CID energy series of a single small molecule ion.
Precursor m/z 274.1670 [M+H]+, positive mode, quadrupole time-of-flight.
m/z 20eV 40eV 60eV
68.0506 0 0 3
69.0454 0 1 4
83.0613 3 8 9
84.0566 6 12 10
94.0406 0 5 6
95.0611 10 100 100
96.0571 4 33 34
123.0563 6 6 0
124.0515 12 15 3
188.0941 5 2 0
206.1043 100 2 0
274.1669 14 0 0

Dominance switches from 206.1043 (C9H12N5O+) to 95.0611 (C5H7N2+) across the collision energy range.
fragments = 206.1043 C9H12N5O+; 124.0515 C5H6N3O+; 96.0571 C4H6N3+; 95.0611 C5H7N2+; 84.0566 C3H6N3+
formula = C14H19N5O
name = N-(1-cyclopentyl-1H-pyrazol-5-yl)-2-(4-methyl-1H-pyrazol-1-yl)acetamide
smiles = Cc1cnn(CC(=O)Nc2ccnn2C2CCCC2)c1
